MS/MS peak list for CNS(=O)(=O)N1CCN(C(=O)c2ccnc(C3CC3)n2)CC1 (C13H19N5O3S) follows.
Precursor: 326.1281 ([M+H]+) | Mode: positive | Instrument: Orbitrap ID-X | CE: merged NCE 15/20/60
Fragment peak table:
DOMINANT (>30%) | 119.0602 [C7H7N2+]; 233.1397 [C12H17N4O+]
INTERMEDIATE (5-30%) | 146.0711 [C8H8N3+]; 190.0974 [C10H12N3O+]; 229.0972; 326.1275 [C13H20N5O3S+]
MINOR (<5%) | 92.0493; 104.0492 [C7H6N+]
